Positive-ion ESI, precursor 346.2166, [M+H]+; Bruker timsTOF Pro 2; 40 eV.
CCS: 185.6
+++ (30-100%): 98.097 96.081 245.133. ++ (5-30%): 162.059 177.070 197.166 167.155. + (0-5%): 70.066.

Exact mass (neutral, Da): 345.2086
Assign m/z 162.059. C6H12NO2S+
Which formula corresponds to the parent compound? C16H31N3O3S
Structure, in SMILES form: S(=O)(=O)(NC1CCCC1)C1CCCN(CC(=O)N(CC)CC)C1
